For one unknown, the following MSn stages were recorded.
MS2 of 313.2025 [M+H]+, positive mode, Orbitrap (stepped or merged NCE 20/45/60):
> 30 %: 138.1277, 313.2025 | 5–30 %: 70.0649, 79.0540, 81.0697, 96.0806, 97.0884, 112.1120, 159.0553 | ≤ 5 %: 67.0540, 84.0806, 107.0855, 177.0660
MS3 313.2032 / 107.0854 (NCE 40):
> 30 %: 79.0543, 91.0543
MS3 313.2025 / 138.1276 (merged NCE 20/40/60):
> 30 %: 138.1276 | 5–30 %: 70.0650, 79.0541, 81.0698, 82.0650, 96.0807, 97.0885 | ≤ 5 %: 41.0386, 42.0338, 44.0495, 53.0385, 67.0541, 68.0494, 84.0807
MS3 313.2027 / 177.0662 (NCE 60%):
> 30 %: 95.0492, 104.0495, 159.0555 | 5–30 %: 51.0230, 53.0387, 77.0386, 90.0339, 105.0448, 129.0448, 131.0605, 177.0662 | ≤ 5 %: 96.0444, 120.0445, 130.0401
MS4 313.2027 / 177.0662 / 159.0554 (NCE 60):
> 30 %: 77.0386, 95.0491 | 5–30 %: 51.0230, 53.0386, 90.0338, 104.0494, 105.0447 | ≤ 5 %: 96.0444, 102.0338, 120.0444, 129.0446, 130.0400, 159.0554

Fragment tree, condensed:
C18H25N4O+, minus C10H14N4O gives C8H11+
C18H25N4O+, minus C9H9N3O gives C9H16N+
Formula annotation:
C18H24N4O
Which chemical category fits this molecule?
Organoheterocyclic compounds > Benzopyrazoles > Indazoles
Resolved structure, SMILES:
CN1C2CCCC1CC(NC(=O)c1nn(C)c3ccccc13)C2
Putative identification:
granisetron
